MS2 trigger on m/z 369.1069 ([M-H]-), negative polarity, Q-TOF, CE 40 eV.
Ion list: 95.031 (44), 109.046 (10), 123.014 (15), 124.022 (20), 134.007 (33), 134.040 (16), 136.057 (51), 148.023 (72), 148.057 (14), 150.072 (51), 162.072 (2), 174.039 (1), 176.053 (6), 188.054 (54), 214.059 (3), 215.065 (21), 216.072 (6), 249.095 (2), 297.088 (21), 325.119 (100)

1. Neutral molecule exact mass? 370.1151
2. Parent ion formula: C20H18FN2O2S-
3. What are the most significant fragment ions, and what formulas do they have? 325.119 C19H18FN2S-; 188.054 C11H10NS-; 150.072 C9H9FN-; 148.023 C8H6NS-; 136.057 C8H7FN-
4. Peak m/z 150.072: C9H9FN-
5. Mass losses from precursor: CO2 (carbon dioxide) to 325.119
6. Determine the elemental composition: C20H19FN2O2S
7. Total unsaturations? 12
8. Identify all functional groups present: carboxylic acid; tertiary amine; benzene ring; piperidine; thiazole; aryl fluoride
9. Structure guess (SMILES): O=C(O)c1cc(F)ccc1CN1CCC(c2nc3ccccc3s2)CC1
10. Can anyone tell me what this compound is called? 2-{[4-(1,3-benzothiazol-2-yl)piperidin-1-yl]methyl}-5-fluorobenzoic acid
